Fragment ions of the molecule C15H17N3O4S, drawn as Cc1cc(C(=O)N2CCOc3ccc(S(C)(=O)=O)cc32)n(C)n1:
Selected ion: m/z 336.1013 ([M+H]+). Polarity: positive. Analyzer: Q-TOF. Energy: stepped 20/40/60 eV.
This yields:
medium [5–30 %]: 105.0579 119.0370 133.0527 198.0225 240.0334
large [> 30 %]: 123.0558 212.0383 336.1024
Collision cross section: 169.8
